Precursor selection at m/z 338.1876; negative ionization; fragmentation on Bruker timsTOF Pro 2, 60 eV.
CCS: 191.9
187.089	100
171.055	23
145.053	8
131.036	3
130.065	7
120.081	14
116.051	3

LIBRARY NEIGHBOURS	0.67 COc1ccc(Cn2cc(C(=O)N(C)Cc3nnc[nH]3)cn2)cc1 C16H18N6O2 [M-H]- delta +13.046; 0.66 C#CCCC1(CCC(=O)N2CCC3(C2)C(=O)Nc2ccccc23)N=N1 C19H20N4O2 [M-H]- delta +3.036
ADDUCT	[M-H]-
FORMULA	C20H25N3O2
SMILES	c1(NCC(=O)Nc2ccccc2CC)cc(C(=O)N(C)C)ccc1C
